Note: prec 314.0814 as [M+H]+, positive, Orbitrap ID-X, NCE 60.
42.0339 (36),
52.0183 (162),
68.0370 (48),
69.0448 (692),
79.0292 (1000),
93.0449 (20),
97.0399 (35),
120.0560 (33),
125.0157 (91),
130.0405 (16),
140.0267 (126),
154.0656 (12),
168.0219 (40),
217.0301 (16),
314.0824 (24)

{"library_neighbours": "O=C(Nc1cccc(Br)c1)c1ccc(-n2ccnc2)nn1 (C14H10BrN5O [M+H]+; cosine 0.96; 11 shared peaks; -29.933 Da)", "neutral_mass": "313.0730", "formula": "C15H12ClN5O", "fragments": "140.0267 C7H7ClN+, 125.0157 C7H6Cl+, 79.0292 C4H3N2+, 69.0448 C3H5N2+, 52.0183 C3H2N+", "diagnostic_ions": "125.0157 = chlorobenzyl", "rdbe": "12", "smiles": "Cc1c(Cl)cccc1NC(=O)c1ccc(-n2ccnc2)nn1"}
